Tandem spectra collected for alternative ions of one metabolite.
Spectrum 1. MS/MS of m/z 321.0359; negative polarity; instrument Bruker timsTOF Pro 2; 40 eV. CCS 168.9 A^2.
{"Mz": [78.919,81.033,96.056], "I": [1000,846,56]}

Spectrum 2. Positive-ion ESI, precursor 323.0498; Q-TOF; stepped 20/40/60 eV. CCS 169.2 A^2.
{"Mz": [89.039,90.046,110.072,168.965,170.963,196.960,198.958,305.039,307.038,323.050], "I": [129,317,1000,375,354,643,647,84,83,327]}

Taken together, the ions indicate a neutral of 322.0432 from 321.0359 as [M-H]-, 322.0425 from 323.0498 as [M+H]+.
Write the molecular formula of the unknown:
C13H15BrN4O
Assign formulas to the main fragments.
from the [M+H]+ precursor, 196.960 C8H6BrO+; 168.965 C7H6Br+; 110.072 C5H8N3+; 90.046 C7H6+; 89.039 C7H5+
Structure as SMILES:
Cc1cc(Br)ccc1C(=O)NCCc1nncn1C
